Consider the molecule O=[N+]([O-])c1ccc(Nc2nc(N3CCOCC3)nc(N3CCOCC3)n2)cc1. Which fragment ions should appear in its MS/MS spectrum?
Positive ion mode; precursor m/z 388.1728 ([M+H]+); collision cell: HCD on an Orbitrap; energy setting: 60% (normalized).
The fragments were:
**Moderate** 232.0829 [C10H10N5O2+] 241.1194 [C12H13N6+] 254.1272
**Major** 113.0707 138.0660 285.1460 [C14H17N6O+] 298.1537 342.1795 [C17H22N6O2+]
